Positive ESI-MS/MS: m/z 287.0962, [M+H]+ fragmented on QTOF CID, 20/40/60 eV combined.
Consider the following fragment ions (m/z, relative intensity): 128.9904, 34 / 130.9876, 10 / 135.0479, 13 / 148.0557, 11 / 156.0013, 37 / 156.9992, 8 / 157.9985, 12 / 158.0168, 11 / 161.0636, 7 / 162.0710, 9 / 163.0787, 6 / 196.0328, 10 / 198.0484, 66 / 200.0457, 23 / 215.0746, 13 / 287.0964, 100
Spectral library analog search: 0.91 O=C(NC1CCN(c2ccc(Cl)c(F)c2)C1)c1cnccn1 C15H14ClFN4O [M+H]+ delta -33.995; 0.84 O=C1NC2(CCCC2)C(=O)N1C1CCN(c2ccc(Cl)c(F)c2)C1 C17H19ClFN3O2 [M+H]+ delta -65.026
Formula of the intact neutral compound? C13H16ClFN2O2
Library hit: N-[1-(4-chloro-3-fluorophenyl)pyrrolidin-3-yl]-2-hydroxypropanamide
Annotation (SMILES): CC(O)C(=O)NC1CCN(c2ccc(Cl)c(F)c2)C1
